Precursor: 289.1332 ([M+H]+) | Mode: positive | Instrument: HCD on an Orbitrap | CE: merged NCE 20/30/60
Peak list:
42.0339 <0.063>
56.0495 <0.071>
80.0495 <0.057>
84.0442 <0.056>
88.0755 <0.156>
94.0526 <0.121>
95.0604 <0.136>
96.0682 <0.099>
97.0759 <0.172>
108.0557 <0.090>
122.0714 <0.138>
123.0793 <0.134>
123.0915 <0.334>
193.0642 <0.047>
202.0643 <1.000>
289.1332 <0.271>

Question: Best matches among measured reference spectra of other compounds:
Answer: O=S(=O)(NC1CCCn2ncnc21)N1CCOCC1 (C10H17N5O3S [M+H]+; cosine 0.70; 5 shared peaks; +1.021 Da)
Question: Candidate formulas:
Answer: C9H14F2N8O (+0.2 ppm), C11H17F5N2O (-0.6 ppm), C11H20N4O3S (+1.1 ppm), C9H22FN2O5P (+3.1 ppm); 13 CHNOPSFCl formulas within 5 ppm
Question: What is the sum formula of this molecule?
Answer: C11H20N4O3S
Question: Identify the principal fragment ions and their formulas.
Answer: 202.0643 C7H12N3O2S+; 123.0915 C7H11N2+; 97.0759 C5H9N2+
Question: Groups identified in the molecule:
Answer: sulfonamide; morpholine; pyrazole
Question: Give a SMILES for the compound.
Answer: Cc1nn(C)cc1C(C)NS(=O)(=O)N1CCOCC1
